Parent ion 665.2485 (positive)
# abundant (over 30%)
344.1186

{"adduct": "[2M+Na]+", "formula": "C16H17F2N3O2", "instrument": "Bruker timsTOF Pro 2", "collision_energy": "40 eV", "ccs": "236.7"}
